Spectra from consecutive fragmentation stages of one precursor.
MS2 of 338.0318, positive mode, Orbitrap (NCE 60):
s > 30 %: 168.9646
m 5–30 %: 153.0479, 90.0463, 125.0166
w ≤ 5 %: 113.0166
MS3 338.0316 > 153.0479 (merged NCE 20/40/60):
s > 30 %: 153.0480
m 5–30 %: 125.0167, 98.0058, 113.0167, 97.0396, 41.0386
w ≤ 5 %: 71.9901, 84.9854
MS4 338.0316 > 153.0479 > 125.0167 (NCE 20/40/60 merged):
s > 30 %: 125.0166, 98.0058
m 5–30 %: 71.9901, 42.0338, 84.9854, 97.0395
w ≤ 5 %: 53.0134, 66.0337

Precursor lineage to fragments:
C14H17BrN3S+ -(C7H8BrN)-> C7H9N2S+ -(C2H4)-> C5H5N2S+
ADDUCT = [M+H]+
FORMULA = C14H16BrN3S
SMILES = c1cc(CNCCCSc2ncccn2)ccc1Br
NAME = N-(4-bromobenzyl)-3-(pyrimidin-2-ylsulfanyl)propan-1-amine
